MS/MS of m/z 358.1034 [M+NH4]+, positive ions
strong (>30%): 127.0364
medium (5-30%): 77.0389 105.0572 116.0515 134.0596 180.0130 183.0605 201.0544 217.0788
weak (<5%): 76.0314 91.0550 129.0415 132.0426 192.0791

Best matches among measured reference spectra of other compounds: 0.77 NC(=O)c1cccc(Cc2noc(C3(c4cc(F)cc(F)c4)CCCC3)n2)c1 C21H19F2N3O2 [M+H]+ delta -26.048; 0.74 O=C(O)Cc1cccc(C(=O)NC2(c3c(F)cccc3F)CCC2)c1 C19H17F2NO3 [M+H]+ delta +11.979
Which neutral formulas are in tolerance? C9H14ClFN6O5 (-0.7 ppm), C15H14F2N2O3S (+0.7 ppm), C16H18FO3PS (-0.8 ppm), C9H17Cl2F3N4O2 (+4.4 ppm); 115 CHNOPSFCl formulas within 10 ppm
Anyone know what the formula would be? C15H14F2N2O3S
Give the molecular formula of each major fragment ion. 134.0596 C8H8NO+; 127.0364 C7H5F2+; 105.0572 C7H7N+; 77.0389 C6H5+
Peaks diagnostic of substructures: 77.0389 = phenyl
Any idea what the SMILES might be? NC(=O)c1cccc(CNS(=O)(=O)Cc2c(F)cccc2F)c1
Which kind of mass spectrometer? Bruker timsTOF Pro 2
CE: 60 eV
CCS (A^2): 177.0
